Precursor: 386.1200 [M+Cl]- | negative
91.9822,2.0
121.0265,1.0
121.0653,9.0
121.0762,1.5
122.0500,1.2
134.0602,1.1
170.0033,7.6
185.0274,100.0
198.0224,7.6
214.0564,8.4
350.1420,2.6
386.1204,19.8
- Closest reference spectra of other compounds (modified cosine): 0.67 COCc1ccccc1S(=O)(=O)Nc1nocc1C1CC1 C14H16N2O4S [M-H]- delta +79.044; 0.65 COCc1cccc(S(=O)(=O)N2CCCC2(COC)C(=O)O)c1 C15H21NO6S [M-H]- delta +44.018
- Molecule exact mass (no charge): 351.1504
- Possible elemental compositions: C18H25NO4S (+0.5 ppm), C11H19F6N5O (+3.5 ppm), C14H25NO9 (-6.6 ppm); 53 CHNOPSFCl formulas within 10 ppm
- Based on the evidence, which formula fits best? C18H25NO4S
- Main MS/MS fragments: 214.0564 C9H12NO3S-, 198.0224 C8H8NO3S-, 185.0274 C8H9O3S-, 121.0653 C8H9O-
- What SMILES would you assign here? COc1ccc(S(=O)(=O)N2CC3(CCOCC3)C2C2CC2)c(C)c1
- MS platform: Bruker timsTOF Pro 2
- CE: 40 eV
- Collision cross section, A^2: 194.9
